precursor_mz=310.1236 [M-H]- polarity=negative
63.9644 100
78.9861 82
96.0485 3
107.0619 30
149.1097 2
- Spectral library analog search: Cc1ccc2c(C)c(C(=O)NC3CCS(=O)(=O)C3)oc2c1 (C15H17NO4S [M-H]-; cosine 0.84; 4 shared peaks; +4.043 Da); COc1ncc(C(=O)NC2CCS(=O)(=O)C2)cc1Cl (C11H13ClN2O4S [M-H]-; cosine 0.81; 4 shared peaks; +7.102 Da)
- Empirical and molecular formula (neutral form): C14H21N3O3S
- List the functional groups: amide, sulfone, pyrazole
- Best-matching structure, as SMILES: CCCn1ncc(C(=O)NC2CCS(=O)(=O)C2)c1C1CC1
- Instrument: Bruker timsTOF Pro 2
- Which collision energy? 60 eV
- Collision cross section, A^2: 177.8
